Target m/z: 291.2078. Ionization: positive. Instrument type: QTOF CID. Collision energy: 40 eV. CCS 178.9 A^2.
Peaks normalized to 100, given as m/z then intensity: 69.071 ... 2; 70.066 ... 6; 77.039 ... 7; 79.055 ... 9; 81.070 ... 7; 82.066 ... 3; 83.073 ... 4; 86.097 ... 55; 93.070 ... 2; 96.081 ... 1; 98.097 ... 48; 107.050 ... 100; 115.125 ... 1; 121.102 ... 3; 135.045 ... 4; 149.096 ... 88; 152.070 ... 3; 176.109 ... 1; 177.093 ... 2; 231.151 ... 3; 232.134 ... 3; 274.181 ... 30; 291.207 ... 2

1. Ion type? [M+H]+
2. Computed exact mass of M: 290.1994
3. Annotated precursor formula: C17H27N2O2+
4. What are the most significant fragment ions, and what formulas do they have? 274.181 C17H24NO2+, 149.096 C10H13O+, 107.050 C7H7O+, 98.097 C6H12N+, 86.097 C5H12N+, 81.070 C6H9+, 79.055 C6H7+, 77.039 C6H5+
5. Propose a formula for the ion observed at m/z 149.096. C10H13O+
6. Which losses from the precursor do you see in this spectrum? H3N (ammonia) to 274.181
7. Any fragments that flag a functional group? 77.039 = phenyl; 70.066 = pyrrolinium (proline/pyrrolidine immonium)
8. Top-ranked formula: C17H26N2O2
9. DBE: 6
10. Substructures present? amide; secondary amine; benzene ring; pyrrolidine
11. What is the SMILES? CC(C)Oc1cccc(CC(=O)NC2CCNC2(C)C)c1
